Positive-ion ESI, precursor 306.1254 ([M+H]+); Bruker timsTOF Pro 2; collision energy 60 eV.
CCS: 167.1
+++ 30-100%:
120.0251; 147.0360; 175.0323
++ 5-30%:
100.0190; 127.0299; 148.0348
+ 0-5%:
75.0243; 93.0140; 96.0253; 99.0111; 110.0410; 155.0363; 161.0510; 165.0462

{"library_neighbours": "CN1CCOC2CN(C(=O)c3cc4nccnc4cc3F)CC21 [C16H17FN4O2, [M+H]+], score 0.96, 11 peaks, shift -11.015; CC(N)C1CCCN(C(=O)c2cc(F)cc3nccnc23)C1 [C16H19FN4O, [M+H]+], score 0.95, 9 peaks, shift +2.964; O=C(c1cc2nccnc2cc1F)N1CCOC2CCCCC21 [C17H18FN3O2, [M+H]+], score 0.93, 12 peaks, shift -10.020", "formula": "C15H16FN3O3", "groups": "amide, alcohol, methoxy, benzene ring, pyrrolidine, aryl fluoride", "smiles": "COC1CC(CO)N(C(=O)c2cc3nccnc3cc2F)C1", "name": "[(2S,4R)-1-(7-fluoroquinoxaline-6-carbonyl)-4-methoxypyrrolidin-2-yl]methanol"}
